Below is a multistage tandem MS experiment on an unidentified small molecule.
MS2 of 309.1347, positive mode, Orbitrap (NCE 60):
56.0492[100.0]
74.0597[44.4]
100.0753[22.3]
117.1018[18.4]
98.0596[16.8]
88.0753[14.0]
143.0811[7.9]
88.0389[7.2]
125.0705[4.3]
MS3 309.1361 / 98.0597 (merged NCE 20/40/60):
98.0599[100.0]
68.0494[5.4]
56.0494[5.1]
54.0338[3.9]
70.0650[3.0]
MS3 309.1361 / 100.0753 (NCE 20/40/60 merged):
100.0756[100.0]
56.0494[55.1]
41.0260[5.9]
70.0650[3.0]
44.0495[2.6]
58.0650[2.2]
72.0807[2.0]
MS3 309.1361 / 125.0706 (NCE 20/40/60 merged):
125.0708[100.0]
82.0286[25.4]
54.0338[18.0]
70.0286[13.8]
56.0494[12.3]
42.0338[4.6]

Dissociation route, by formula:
C14H18FN4O3+, minus C9H10FN3O2 gives C5H8NO+
C14H18FN4O3+, minus C9H8FN3O2 gives C5H10NO+
C14H18FN4O3+, minus C8H9FN2O2 gives C6H9N2O+
Q: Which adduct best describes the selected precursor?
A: [M+H]+
Q: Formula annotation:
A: C14H17FN4O3
Q: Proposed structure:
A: NCC1CN(C(=O)NCc2noc3ccc(F)cc23)CCO1
